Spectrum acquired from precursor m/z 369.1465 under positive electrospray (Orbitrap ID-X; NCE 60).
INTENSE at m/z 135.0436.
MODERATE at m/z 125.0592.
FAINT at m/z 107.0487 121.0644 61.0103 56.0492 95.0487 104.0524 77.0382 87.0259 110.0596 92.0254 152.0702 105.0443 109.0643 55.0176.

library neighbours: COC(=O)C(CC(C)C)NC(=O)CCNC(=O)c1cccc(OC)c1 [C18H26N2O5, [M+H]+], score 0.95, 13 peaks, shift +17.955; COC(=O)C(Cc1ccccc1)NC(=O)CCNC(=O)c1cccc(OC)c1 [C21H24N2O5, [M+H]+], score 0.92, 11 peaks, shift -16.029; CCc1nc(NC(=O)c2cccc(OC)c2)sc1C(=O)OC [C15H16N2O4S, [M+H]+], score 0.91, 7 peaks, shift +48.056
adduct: [M+H]+
neutral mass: 368.1406
formula: C17H24N2O5S
smiles: COC(=O)C(CCSC)NC(=O)CCNC(=O)c1cccc(OC)c1
